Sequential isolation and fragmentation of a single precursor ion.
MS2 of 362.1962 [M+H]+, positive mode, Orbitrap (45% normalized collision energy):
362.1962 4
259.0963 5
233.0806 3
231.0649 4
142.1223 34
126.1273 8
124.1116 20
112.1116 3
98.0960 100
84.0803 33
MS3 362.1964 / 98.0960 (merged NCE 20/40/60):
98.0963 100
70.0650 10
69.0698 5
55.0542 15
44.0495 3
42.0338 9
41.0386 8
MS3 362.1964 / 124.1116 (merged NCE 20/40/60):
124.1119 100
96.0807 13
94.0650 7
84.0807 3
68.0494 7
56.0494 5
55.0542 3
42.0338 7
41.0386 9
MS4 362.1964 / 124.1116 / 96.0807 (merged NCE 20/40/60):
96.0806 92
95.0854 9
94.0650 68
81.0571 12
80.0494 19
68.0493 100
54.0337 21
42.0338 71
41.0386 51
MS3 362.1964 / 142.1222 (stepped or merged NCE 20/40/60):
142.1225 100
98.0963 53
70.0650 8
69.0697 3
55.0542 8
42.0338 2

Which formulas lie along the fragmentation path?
C20H28NO5+, minus C14H16O5 gives C6H12N+
C20H28NO5+, minus C12H14O5 gives C8H14N+, minus C2H4 gives C6H10N+
C20H28NO5+, minus C12H12O4 gives C8H16NO+
- Which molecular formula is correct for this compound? C20H27NO5
- Structure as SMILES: CCOC(=O)c1oc2cccc(OCC(O)CN3CCCCC3)c2c1C
